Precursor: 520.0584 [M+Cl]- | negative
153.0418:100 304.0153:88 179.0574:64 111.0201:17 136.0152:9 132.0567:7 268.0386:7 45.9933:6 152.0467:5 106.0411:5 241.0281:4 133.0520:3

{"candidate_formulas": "C20H17Cl2N9O2 (+1.6 ppm), C21H17FN5O6P (-2.2 ppm), C19H25ClN5O2PS2 (+2.9 ppm), C18H26F2NO6PS2 (-3.6 ppm); 203 CHNOPSFCl formulas within 5 ppm", "formula": "C20H17Cl2N9O2", "fragments": "304.0153 C13H8Cl2N5-, 179.0574 C7H7N4O2-, 153.0418 C5H5N4O2-, 136.0152 C5H2N3O2-, 132.0567 C7H6N3-", "class": "Diazines / Pyrimidines and pyrimidine derivatives", "smiles": "c1cc(Cl)cc(Cl)c1-c1nc(NCCNc2ccc([N+](=O)[O-])c(N)n2)ncc1-n1ccnc1", "instrument": "Orbitrap ID-X", "collision_energy": "NCE 60"}
